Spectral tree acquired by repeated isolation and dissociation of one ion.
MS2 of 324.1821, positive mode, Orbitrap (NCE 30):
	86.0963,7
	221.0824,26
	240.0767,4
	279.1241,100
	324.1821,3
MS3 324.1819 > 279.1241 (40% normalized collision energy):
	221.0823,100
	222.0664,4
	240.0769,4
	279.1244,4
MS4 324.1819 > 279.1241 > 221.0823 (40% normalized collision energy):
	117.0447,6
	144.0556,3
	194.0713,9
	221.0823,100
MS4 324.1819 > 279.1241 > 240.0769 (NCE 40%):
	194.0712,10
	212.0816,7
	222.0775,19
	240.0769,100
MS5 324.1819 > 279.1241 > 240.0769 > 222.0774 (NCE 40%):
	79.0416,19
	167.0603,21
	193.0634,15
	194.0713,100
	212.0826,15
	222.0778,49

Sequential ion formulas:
C18H22N5O+ -(C2H7N)-> C16H15N4O+ -(C3H6O)-> C13H9N4+
Q: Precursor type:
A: [M+H]+
Q: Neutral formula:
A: C18H21N5O
Q: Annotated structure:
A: CC(CN(C)C)NC(=O)c1cccc2[nH]c(-c3ccncc3)nc12
